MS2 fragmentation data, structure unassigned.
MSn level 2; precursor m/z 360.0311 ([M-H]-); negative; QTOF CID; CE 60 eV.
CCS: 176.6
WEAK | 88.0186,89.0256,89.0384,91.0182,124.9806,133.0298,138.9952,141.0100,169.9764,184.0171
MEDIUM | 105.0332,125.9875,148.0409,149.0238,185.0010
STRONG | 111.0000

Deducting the [M-H]- adduct from the precursor gives 360.0311 + 1.0073 = 361.0384 Da.
Searched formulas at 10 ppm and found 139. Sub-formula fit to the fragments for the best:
C16H13ClN3O3P +0.2 ppm, 100%
C17H13Cl2N3O2 -0.3 ppm, 100%
C14H16ClNO6S -0.9 ppm, 100%
C10H13Cl2N9S -2.2 ppm, 100%
Equally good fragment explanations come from C14H16ClNO6S and C17H13Cl2N3O2. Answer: C14H16ClNO6S, with -0.9 ppm error and RDBE 7.
Assigned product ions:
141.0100 C7H6ClO-, loss of C7H9NO5S
133.0298 C8H5O2-, loss of C6H10ClNO4S
111.0000 C6H4Cl-, loss of C8H11NO6S
105.0332 C7H5O-, loss of C7H10ClNO5S
91.0182 C6H3O-, loss of C8H12ClNO5S
Proposed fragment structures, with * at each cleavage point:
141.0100 *C(=O)c1ccc(*)cc1Cl
133.0298 *c1ccc(C(=O)OC)c(*)c1
111.0000 *c1ccc(*)c(Cl)c1
Output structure COC(=O)c1ccc(S(=O)(=O)N2CCCC2(C)C(=O)O)cc1Cl, formula C14H16ClNO6S.
